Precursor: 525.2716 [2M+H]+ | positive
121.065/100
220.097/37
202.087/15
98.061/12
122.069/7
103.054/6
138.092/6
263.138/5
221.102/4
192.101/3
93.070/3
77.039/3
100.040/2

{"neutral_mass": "262.1317", "formula": "C14H18N2O3", "smiles": "CN1CC(C(=O)NCCc2ccccc2O)CC1=O", "instrument": "Bruker timsTOF Pro 2", "collision_energy": "60 eV", "ccs": "213.3"}
